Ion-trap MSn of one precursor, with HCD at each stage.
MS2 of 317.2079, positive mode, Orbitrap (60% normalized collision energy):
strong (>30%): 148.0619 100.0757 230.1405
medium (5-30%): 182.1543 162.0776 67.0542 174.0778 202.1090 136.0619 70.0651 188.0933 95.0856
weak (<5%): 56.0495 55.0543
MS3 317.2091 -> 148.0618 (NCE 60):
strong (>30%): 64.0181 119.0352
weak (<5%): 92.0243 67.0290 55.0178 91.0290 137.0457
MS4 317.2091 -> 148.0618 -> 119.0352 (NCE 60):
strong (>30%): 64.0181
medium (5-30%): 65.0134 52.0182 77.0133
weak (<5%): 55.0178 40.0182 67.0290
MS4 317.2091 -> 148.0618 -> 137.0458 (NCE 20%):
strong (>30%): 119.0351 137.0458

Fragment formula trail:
C16H25N6O+ -(C10H19NO)-> C6H6N5+ -(CH3N)-> C5H3N4+
- Adduct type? [M+H]+
- Identify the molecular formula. C16H24N6O
- Write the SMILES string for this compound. c1nc(N2CCC(CCN3CCOCC3)CC2)c2cn[nH]c2n1
